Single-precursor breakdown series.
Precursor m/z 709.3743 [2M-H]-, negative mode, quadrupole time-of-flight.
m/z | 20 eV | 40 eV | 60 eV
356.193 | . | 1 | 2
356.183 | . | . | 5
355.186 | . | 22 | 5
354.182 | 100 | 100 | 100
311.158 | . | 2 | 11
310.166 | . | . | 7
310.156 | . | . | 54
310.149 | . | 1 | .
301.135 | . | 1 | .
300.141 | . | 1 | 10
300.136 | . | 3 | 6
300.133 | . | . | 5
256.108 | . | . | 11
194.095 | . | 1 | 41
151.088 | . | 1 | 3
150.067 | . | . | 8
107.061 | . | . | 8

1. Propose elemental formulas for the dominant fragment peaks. 354.182 C20H24N3O3-, 310.156 C18H20N3O2-, 256.108 C14H14N3O2-, 194.095 C9H12N3O2-
2. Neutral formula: C20H25N3O3
3. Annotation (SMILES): CC1Cc2c(C(=O)NCc3ccccc3OC3CCC3)n[nH]c2C(C)O1
